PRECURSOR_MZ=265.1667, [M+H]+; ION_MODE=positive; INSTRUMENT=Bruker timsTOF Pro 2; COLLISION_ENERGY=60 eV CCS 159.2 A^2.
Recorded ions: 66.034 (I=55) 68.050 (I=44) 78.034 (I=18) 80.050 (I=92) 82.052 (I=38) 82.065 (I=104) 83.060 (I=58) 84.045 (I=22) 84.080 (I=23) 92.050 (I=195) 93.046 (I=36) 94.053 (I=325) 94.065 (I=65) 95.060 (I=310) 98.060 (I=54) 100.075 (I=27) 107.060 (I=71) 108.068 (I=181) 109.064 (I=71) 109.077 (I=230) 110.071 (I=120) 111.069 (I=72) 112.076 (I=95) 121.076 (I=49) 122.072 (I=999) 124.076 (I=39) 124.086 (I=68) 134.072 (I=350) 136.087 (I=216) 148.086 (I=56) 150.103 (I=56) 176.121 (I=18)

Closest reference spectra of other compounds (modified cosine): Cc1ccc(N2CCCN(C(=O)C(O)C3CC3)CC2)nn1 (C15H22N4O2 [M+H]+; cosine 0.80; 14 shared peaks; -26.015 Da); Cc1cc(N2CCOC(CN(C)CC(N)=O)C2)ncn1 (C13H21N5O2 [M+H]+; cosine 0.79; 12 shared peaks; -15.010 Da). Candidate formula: C13H20N4O2. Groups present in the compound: alcohol, tertiary amine, piperazine, morpholine, pyrimidine. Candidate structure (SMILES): Cc1cc(N2CCN3CCOCC3(CO)C2)ncn1. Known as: [8-(6-methylpyrimidin-4-yl)-octahydropyrazino[2,1-c][1,4]oxazin-9a-yl]methanol.
